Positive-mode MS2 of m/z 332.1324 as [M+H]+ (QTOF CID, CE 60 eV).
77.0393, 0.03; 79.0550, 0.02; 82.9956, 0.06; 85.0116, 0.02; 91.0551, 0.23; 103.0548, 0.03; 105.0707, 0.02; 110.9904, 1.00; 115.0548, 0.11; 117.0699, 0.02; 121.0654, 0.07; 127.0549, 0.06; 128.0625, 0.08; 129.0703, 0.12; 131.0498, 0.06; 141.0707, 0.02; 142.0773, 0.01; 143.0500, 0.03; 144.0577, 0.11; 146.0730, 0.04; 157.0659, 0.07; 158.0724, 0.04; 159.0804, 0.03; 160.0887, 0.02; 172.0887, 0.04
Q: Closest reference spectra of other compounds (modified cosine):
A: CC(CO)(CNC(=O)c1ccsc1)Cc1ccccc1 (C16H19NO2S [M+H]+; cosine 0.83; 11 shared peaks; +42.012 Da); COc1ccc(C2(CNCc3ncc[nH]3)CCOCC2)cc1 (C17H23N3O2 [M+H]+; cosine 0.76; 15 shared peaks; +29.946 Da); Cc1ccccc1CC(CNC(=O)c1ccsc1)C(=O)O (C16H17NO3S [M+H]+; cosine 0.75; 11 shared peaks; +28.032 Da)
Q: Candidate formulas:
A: C12H27Cl2N3OS (-0.2 ppm), C18H21NO3S (+2.7 ppm), C15H20ClF2N3O (-3.5 ppm); 53 CHNOPSFCl formulas within 10 ppm
Q: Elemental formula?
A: C18H21NO3S
Q: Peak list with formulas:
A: 144.0577 C10H8O+; 129.0703 C10H9+; 115.0548 C9H7+; 110.9904 C5H3OS+; 91.0551 C7H7+
Q: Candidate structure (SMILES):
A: COc1ccccc1C1(CNC(=O)c2cccs2)CCOCC1
